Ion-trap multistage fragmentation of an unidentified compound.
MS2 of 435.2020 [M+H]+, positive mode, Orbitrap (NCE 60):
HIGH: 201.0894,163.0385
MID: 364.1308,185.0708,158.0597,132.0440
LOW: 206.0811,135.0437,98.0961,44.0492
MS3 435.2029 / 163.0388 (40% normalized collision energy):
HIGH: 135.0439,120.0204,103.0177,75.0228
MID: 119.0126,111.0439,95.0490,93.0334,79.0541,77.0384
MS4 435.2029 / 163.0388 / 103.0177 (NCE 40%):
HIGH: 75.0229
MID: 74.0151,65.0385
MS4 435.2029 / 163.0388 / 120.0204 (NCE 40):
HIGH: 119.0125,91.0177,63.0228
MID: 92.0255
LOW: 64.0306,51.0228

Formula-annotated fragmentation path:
C24H27N4O4+, minus C15H20N4O gives C9H7O3+, minus C2H4O2 gives C7H3O+
C24H27N4O4+, minus C15H20N4O gives C9H7O3+, minus C2H3O gives C7H4O2+
{"formula": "C24H26N4O4", "smiles": "COC(=O)c1ccc(C(=O)NCc2nn(CCN3CCCC3)c(=O)c3ccccc23)cc1"}
